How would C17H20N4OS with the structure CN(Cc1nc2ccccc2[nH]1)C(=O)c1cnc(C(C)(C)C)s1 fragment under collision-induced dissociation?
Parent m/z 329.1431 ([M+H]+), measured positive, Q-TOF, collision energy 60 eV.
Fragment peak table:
m/z | I | label
131.061 | 1000 | C8H7N2+
83.991 | 989 | C3H2NS+
104.050 | 414 | 
140.054 | 258 | C7H10NS+
77.040 | 213 | C6H5+
168.049 | 50 | C8H10NOS+
86.007 | 28 | C3H4NS+
96.082 | 21 | 
